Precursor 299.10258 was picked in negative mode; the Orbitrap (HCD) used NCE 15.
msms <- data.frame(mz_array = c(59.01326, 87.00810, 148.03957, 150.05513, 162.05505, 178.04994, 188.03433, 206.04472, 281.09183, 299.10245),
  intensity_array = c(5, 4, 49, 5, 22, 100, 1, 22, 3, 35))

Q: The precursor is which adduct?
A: [M-H]-
Q: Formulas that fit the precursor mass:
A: C8H20N4O6S (-1.7 ppm), C7H15F3N8S (+2.0 ppm), C16H16N2O4 (-3.8 ppm), C9H21N2O7P (+4.1 ppm); 20 CHNOPSFCl formulas within 5 ppm
Q: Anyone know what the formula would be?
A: C16H16N2O4
Q: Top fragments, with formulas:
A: 206.04472 C10H8NO4-; 178.04994 C9H8NO3-; 162.05505 C9H8NO2-; 148.03957 C8H6NO2-; 59.01326 C2H3O2-
Q: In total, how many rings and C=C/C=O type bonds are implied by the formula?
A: 10
Q: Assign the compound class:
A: Benzenoids > Benzene and substituted derivatives
Q: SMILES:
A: O=C(Nc1ccccc1)C(O)C(O)C(=O)Nc1ccccc1
